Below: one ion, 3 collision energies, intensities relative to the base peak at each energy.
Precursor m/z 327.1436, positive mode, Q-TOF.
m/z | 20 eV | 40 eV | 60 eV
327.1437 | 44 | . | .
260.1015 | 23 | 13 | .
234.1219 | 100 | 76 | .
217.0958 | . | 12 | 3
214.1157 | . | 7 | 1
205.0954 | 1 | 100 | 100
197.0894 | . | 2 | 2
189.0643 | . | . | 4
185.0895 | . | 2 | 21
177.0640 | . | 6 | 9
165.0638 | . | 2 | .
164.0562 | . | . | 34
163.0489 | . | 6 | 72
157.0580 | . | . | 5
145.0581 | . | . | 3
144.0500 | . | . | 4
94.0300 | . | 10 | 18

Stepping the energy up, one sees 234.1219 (C10H15F3N3+) lose its lead to 205.0954 (C9H12F3N2+).
ADDUCT: [M+H]+
FORMULA: C15H17F3N4O
SMILES: Cn1cc(C(F)(F)F)nc1C1CCCN(C(=O)c2ccc[nH]2)C1
